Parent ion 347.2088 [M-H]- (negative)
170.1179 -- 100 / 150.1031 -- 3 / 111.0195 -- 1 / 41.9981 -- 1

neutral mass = 348.2161
candidate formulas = C18H28N4O3 (-0.2 ppm), C11H28N10OS (-2.2 ppm), C13H29ClN8O (+2.3 ppm), C15H29FN4O4 (-3.5 ppm), C17H32O7 (+3.7 ppm); 12 CHNOPSFCl formulas within 5 ppm
formula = C18H28N4O3
precursor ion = C18H27N4O3-
fragments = 170.1179 C9H16NO2-
smiles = Cc1ccc(NC(=O)NC(C)C2CC(C(=O)O)C2(C)C)c(N(C)C)n1
instrument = Orbitrap ID-X
collision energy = NCE 30%
